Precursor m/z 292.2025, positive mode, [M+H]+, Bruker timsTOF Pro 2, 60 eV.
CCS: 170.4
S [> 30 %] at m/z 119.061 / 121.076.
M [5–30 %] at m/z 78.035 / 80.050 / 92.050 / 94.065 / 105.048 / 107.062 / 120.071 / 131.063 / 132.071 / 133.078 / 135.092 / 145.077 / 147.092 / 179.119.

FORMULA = C16H25N3O2
SMILES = CCCOC1CCCN(c2ccnc(C(=O)NC)c2)CC1
